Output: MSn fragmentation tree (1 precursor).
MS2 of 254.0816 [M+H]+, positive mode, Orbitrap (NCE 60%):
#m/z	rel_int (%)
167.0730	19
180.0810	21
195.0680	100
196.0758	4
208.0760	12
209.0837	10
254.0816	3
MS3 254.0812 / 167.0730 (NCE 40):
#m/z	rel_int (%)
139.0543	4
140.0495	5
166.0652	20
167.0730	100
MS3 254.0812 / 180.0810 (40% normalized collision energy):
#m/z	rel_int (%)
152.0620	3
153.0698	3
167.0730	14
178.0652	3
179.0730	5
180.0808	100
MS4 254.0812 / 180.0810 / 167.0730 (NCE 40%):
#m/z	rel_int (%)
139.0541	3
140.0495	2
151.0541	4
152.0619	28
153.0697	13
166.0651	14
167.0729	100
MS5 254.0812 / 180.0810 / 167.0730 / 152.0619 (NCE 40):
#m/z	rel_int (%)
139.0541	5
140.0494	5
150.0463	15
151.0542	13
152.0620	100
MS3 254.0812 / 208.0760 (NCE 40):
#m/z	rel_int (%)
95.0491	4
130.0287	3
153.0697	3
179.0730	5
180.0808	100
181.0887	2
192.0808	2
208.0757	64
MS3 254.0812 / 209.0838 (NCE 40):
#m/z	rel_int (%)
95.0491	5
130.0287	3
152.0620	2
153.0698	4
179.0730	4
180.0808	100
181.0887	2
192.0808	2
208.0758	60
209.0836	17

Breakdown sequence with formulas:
C15H12NO3+, minus C3H3O3 gives C12H9N+
C15H12NO3+, minus C2H2O3 gives C13H10N+, minus CH gives C12H9N+, minus HN gives C12H8+
C15H12NO3+, minus CH2O2 gives C14H10NO+
C15H12NO3+, minus CHO2 gives C14H11NO+
{"formula": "C15H11NO3", "class": "Quinolines and derivatives / Benzoquinolines", "smiles": "O=C(O)Cn1c2ccccc2c(=O)c2ccccc21", "name": "Cridanimod"}
